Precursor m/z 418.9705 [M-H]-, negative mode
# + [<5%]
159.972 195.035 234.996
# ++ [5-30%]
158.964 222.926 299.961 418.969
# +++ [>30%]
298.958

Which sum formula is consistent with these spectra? C15H14Cl2N2O4S2. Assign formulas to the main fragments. 222.926 C6H3Cl2NO2S-. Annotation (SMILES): O=S(=O)(Nc1cc(Cl)ccc1Cl)c1cccc(S(=O)(=O)NC2CC2)c1. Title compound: N1-cyclopropyl-N3-(2,5-dichlorophenyl)benzene-1,3-disulfonamide. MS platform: Bruker timsTOF Pro 2. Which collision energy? 40 eV. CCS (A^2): 179.6.
